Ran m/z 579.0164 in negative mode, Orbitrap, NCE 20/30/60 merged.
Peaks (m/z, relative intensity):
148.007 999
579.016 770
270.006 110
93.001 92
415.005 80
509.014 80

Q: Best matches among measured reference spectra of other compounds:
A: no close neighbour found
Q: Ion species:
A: [M-H]-
Q: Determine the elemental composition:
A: C23H18Cl2F4N2O5S
Q: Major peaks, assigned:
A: 509.014 C22H16Cl2FN2O5S-; 148.007 C4H6NO3S-; 93.001 C2H5O2S-
Q: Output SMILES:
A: CS(=O)(=O)CC(=O)N1CC2(C1)OCc1cc(C3=NOC(c4cc(Cl)c(F)c(Cl)c4)(C(F)(F)F)C3)ccc12
Q: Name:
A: Sarolaner
